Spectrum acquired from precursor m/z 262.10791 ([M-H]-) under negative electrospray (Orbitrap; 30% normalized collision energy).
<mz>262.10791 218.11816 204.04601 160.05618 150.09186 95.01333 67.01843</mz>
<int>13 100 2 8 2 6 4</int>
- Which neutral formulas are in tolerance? C8H18N5O3P (+1.7 ppm), C14H17NO4 (-2.2 ppm), C9H17F4NO3 (+2.8 ppm), C15H18FNS (+3.0 ppm); 9 CHNOPSFCl formulas within 5 ppm
- Proposed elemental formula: C14H17NO4
- Which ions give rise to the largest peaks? 218.11816 C13H16NO2-, 95.01333 C5H3O2-, 67.01843 C4H3O-
- Elucidated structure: O=C(O)C1CC2CCCCC2N1C(=O)c1ccco1
- Name: 1-(furan-2-carbonyl)-octahydro-1H-indole-2-carboxylic acid
